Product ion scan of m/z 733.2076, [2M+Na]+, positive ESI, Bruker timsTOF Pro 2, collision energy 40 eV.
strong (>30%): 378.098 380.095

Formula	C19H18ClN3O2
